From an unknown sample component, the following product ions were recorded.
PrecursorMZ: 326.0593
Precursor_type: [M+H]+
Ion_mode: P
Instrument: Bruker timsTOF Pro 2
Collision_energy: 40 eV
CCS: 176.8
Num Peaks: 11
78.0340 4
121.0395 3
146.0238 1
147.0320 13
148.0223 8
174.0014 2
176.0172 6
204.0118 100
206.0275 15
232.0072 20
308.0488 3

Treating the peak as [M+H]+ leaves a neutral of 326.0593 - 1.0073 = 325.0520 Da.
With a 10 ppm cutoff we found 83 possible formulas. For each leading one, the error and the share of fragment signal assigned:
C16H11N3O3S -0.3 ppm, 100%
C11H12ClN7OS +2.4 ppm, 100%
C9H11N9OS2 -2.4 ppm, 100%
C13H9F2N3O5 +3.1 ppm, 100%
Fragment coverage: C16H11N3O3S equals C9H11N9OS2. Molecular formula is C16H11N3O3S (-0.3 ppm, RDBE 13).
Fragment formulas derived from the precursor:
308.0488 C16H10N3O2S+, loss of water (H2O)
232.0072 C11H6NO3S+, loss of C5H6N2
206.0275 C10H8NO2S+, loss of C6H4N2O
204.0118 C10H6NO2S+, loss of C6H6N2O
176.0172 C9H6NOS+, loss of C7H6N2O2
148.0223 C8H6NS+, loss of C8H6N2O3
78.0340 C5H4N+, loss of C11H8N2O3S
Note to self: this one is O=C(Nc1ccccn1)c1cnc(-c2ccc3c(c2)OCO3)s1, C16H11N3O3S.
